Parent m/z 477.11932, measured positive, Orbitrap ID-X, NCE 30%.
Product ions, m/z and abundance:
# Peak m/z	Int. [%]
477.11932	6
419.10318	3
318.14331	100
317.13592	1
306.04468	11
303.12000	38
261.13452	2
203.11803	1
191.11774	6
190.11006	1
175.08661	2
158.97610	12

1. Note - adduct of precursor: [M+H]+
2. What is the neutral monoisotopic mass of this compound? 476.1130
3. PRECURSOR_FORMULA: C21H23Cl2N6O3+
4. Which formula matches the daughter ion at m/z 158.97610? C7H5Cl2+
5. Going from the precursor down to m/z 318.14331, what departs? C7H5Cl2
6. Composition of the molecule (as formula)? C21H22Cl2N6O3
7. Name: 4-amino-N'-[2-[(2,4-dichlorobenzyl)oxy]-4-(diethylamino)benzylidene]-1,2,5-oxadiazole-3-carbohydrazide
8. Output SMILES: CCN(CC)c1ccc(C=NNC(=O)c2nonc2N)c(OCc2ccc(Cl)cc2Cl)c1
